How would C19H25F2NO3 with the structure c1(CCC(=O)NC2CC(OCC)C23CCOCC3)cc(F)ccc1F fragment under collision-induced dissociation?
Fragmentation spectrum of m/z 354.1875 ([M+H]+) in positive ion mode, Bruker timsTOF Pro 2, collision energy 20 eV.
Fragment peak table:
• 354.1885 / 26 (C19H26F2NO3+)
• 308.1465 / 47 (C17H20F2NO2+)
• 278.1363 / 10 (C16H18F2NO+)
• 186.0731 / 19 (C9H10F2NO+)
• 141.0518 / 4 (C8H7F2+)
• 140.1077 / 100 (C8H14NO+)
• 123.0811 / 25
• 122.0971 / 6
• 105.0705 / 9
• 96.0815 / 3 (C6H10N+)
• 95.0862 / 2 (C7H11+)
• 93.0705 / 5
